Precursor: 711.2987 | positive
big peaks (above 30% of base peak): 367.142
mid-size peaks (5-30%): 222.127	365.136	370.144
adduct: [2M+Na]+
neutral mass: 344.1558
formula: C19H24N2O2S
instrument: Bruker timsTOF Pro 2
collision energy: 60 eV
ccs: 249.4
